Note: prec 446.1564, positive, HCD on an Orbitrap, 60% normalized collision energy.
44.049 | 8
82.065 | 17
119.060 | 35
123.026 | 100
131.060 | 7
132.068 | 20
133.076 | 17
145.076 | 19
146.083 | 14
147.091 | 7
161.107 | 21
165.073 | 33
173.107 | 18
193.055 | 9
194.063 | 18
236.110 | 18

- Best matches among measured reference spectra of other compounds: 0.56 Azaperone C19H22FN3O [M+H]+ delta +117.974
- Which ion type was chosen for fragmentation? [M+H]+
- So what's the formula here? C22H27N3O3S2
- Assign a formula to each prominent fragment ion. 236.110 C13H18NOS+, 194.063 C10H12NOS+, 173.107 C11H13N2+, 165.073 C10H13S+, 161.107 C10H13N2+, 145.076 C9H9N2+, 132.068 C8H8N2+, 123.026 C7H7S+
- Equivalents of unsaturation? 11
- Deduced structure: CC(C)Sc1ccc(CC(=O)NCCN2c3ccccc3N(C3CC3)S2(=O)=O)cc1
